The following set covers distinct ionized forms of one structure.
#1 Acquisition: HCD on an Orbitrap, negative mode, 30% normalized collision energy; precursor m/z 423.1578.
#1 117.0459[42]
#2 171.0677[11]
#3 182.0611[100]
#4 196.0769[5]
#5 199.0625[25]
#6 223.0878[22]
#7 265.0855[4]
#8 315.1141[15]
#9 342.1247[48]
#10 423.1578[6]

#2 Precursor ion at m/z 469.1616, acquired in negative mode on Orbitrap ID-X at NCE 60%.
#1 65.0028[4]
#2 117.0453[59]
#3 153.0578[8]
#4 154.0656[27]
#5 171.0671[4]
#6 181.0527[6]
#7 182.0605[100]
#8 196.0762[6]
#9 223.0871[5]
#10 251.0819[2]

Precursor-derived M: 424.1651 from 423.1578 as [M-H]-, 424.1634 from 469.1616 as [M+HCOO]-.
1. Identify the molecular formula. C24H20N6O2
2. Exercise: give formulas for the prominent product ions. from the [M+HCOO]- precursor, 223.0871 C14H11N2O-; 171.0671 C9H7N4-; 117.0453 C7H5N2-
3. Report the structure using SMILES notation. C(NC(=O)c1cc(-c2ccc(C)cc2)nc2onc(C)c12)c1nncn1-c1ccccc1
